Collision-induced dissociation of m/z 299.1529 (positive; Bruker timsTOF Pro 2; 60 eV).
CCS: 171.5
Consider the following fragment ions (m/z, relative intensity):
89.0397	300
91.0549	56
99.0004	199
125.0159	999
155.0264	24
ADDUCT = [M+H]+
NEUTRAL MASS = 298.1448
DIAGNOSTIC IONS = 125.0159 = chlorobenzyl, 91.0549 = benzyl/tropylium
FORMULA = C15H23ClN2O2
RDBE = 5
GROUPS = alcohol, methoxy, tertiary amine, benzene ring, piperazine, aryl chloride
SMILES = COc1ccc(Cl)cc1CN1CCN(CC(C)O)CC1
